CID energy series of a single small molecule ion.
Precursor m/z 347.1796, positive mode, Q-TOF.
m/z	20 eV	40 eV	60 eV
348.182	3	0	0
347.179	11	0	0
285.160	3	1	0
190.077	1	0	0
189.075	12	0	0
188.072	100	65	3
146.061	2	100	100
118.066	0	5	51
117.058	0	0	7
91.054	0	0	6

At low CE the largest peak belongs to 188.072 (C11H10NO2+); by high CE, 146.061 (C9H8NO+) is largest.
Adduct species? [M+H]+. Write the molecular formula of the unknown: C19H26N2O2S. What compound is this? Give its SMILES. CCSC1CCCCN(C(=O)c2ccc3c(c2)CCN3C(C)=O)C1. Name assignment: 1-{5-[3-(ethylsulfanyl)azepane-1-carbonyl]-2,3-dihydro-1H-indol-1-yl}ethan-1-one.
